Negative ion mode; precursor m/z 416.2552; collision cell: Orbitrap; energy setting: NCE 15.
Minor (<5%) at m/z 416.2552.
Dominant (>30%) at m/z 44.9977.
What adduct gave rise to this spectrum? [M+HCOO]-. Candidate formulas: C22H33N3O2 (-0.8 ppm), C17H34ClN7 (+1.5 ppm), C15H33N9S (-2.6 ppm), C17H33F4N3O (+2.8 ppm), C15H30FN9O (+3.4 ppm); 11 CHNOPSFCl formulas within 5 ppm. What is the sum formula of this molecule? C22H33N3O2. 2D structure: CC(CN1CCCCC1)NC(=O)NC1c2ccccc2CC12CCOCC2.
